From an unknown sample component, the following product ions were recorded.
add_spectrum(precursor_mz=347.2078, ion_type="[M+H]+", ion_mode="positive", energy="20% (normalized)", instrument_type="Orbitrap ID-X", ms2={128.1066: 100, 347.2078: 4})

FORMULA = C18H26N4O3
SMILES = CC(C)(C(=O)N1CCN(C(=O)c2ccccn2)CC1)N1CCOCC1
